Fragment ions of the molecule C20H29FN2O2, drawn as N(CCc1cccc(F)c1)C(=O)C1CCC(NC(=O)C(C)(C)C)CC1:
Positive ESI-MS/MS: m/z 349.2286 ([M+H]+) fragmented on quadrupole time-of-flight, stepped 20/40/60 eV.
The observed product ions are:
strong (>30%): 123.061 [C8H8F+] 126.092 [C7H12NO+] 247.161 [C15H20FN2+] 248.148 349.229 [C20H30FN2O2+]
medium (5-30%): 81.070 [C6H9+] 102.092 [C5H12NO+] 103.055 [C8H7+] 140.088 [C8H11FN+] 182.155 [C11H20NO+] 210.150 [C12H20NO2+]
weak (<5%): 77.039 [C6H5+] 79.054 [C6H7+] 83.085 [C6H11+] 166.067 [C9H9FNO+]
Ion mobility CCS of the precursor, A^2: 185.4
